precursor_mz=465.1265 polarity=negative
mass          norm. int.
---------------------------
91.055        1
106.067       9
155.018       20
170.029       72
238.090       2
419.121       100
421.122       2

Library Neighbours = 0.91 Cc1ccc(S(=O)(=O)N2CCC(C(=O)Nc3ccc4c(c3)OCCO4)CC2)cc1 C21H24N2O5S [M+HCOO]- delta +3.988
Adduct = [M+HCOO]-
Candidate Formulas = C29H21ClO (+0.5 ppm), C21H25ClN2O3S (+2.0 ppm), C16H29Cl2F2N2O2P (-6.9 ppm), C10H20F3N8O5P (+8.7 ppm); 214 CHNOPSFCl formulas within 10 ppm
Formula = C21H25ClN2O3S
Fragments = 419.121 C21H24ClN2O3S-; 170.029 C7H8NO2S-; 155.018 C7H7O2S-
Smiles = Cc1ccc(S(=O)(=O)N2CCC(C(=O)NC(C)c3ccc(Cl)cc3)CC2)cc1
Name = N-[1-(4-chlorophenyl)ethyl]-1-(4-methylbenzenesulfonyl)piperidine-4-carboxamide
Instrument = Bruker timsTOF Pro 2
Collision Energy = 20/40/60 eV combined
Ccs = 209.6
